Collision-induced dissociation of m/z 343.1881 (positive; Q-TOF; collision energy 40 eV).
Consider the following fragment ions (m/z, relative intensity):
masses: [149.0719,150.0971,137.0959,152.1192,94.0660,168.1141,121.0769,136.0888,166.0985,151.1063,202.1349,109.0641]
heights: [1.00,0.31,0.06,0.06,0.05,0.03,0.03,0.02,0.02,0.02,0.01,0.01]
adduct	[M+H]+
formula	C17H22N6O2
smiles	c1cc(C(=O)NC2CCCN(c3ccnn3C)C2=O)cnc1N(C)C
